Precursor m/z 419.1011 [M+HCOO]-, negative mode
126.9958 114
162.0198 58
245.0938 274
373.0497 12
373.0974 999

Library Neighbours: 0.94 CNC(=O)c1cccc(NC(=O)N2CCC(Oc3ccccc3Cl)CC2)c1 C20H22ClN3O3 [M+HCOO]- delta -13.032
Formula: C19H19ClN2O4
Fragments: 373.0974 C19H18ClN2O4-; 245.0938 C13H13N2O3-; 162.0198 C8H4NO3-; 126.9958 C6H4ClO-
Smiles: O=C(O)c1cccc(NC(=O)N2CCC(Oc3ccccc3Cl)CC2)c1
Instrument: Orbitrap ID-X
Collision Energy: NCE 20
